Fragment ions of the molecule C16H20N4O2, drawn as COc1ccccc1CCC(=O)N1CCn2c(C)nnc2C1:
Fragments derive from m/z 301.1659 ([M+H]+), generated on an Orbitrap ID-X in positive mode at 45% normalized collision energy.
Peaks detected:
44.049 13 C2H6N+
84.055 4 C3H6N3+
91.054 5 C7H7+
93.070 4 C7H9+
114.066 20
121.064 79 C8H9O+
135.080 13 C9H11O+
137.082 10 C6H9N4+
138.055 8
139.097 100 C6H11N4+
301.166 8 C16H21N4O2+
